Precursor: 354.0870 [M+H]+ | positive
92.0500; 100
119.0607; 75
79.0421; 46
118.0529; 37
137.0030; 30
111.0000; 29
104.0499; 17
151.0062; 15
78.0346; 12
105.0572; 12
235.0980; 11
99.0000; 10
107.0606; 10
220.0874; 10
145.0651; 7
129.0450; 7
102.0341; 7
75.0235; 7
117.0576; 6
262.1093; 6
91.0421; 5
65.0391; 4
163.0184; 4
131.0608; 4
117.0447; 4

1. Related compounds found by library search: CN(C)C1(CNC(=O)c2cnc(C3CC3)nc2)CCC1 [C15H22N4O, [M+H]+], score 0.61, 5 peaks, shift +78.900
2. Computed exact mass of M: 353.0792
3. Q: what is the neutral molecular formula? C16H12ClN7O
4. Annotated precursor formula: C16H13ClN7O+
5. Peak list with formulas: 119.0607 C7H7N2+, 92.0500 C6H6N+, 79.0421 C5H5N+
6. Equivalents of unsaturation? 14
7. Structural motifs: benzene ring, pyridine, aryl chloride
8. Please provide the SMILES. c1(Cl)ccc(-c2noc(Cn3nnnc3Cc3ccccn3)n2)cc1
9. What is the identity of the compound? 2-[(1-{[3-(4-chlorophenyl)-1,2,4-oxadiazol-5-yl]methyl}-1H-1,2,3,4-tetrazol-5-yl)methyl]pyridine
10. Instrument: Bruker timsTOF Pro 2
11. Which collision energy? 60 eV
12. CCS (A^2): 188.7
